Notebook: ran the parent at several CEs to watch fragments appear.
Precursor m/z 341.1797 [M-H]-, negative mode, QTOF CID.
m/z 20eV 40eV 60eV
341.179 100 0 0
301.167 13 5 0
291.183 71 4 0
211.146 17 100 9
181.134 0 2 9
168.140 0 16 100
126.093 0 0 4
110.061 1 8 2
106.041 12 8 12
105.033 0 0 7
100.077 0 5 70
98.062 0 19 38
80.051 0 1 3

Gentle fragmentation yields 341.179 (C16H23F2N4O2-) as the main ion, while stronger fragmentation makes 168.140 (C10H18NO-) the main ion.
1. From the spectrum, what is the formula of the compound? C16H24F2N4O2
2. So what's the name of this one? N-{[1-(difluoromethyl)-1H-imidazol-2-yl]methyl}-1-(2,2-dimethylpropanoyl)piperidine-3-carboxamide
3. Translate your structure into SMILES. CC(C)(C)C(=O)N1CCCC(C(=O)NCc2nccn2C(F)F)C1
